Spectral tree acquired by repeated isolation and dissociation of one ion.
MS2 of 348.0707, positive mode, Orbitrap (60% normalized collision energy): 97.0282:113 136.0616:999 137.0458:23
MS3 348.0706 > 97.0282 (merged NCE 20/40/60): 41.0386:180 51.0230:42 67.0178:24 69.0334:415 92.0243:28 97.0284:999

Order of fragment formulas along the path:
C10H15N5O7P+ -(C5H10N5O5P)-> C5H5O2+
Ion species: [M+H]+
Molecular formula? C10H14N5O7P
Tentative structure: Nc1ncnc2c1ncn2C1OC(COP(=O)(O)O)C(O)C1O
Name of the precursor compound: 5'-adenylic acid
Detected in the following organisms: Homo sapiens, Caenorhabditis elegans and 2 more
